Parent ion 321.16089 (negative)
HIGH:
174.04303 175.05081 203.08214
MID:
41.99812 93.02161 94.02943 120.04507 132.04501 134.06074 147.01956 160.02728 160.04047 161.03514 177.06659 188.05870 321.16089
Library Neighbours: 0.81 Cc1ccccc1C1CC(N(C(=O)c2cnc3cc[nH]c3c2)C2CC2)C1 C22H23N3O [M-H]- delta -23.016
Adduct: [M-H]-
Neutral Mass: 322.1681
Candidate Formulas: C20H22N2O2 (+0.1 ppm), C10H20F2N8O2 (+1.4 ppm), C12H26N4O4S (+2.1 ppm), C15H23ClN6 (+2.8 ppm); 14 CHNOPSFCl formulas within 5 ppm
Formula: C20H22N2O2
Fragments: 203.08214 C11H11N2O2-; 175.05081 C9H7N2O2-; 174.04303 C9H6N2O2-; 161.03514 C8H5N2O2-; 134.06074 C8H8NO-
Smiles: Cc1ccccc1C1CC(N(C(=O)c2cncc(O)c2)C2CC2)C1
Instrument: Orbitrap ID-X
Collision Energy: NCE 45%
